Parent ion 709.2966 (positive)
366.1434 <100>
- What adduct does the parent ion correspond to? [2M+Na]+
- What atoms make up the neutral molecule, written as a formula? C18H21N3O4
- Note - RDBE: 10
- Instrument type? Bruker timsTOF Pro 2
- Which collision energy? 60 eV
- CCS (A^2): 264.6
